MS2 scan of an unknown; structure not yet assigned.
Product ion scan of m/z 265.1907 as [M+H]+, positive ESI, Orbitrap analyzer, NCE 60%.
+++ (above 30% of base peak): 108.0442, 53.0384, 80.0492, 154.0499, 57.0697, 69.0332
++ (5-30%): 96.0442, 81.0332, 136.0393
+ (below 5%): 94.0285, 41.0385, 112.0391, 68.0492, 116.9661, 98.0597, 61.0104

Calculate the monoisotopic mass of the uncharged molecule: 264.1838
Formula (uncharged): C15H24N2O2
Rings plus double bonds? 5
Which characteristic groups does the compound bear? amide
Write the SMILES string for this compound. CC(C)(C)CC(C)(C)NC(=O)c1ncoc1C1CC1
